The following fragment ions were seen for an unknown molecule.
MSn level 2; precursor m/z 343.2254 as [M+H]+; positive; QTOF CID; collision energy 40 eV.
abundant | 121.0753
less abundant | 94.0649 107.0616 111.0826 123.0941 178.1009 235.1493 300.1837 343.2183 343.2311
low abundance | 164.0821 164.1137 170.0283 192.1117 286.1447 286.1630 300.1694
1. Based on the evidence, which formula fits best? C18H26N6O
2. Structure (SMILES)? CN1CC(NC(=O)CCN(C)c2ccncc2)C(c2cncn2C)C1
